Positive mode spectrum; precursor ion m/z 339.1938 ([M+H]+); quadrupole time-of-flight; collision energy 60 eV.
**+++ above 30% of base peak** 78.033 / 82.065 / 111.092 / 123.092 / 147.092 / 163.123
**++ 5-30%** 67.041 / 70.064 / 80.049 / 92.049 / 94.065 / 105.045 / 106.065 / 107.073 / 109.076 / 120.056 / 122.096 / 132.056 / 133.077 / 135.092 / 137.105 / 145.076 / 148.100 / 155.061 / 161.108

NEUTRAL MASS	338.1855
CANDIDATE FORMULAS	C18H22N6O (+3.0 ppm), C15H32ClN2O2P (-7.3 ppm), C15H28F2N2O2S (+7.6 ppm); 34 CHNOPSFCl formulas within 10 ppm
FORMULA	C18H22N6O
FRAGMENTS	163.123 C10H15N2+, 147.092 C9H11N2+, 123.092 C7H11N2+, 111.092 C6H11N2+, 82.065 C5H8N+
SMILES	c1(-c2noc(CN3CCCC3c3c(C)nn(C)c3C)n2)cccnc1
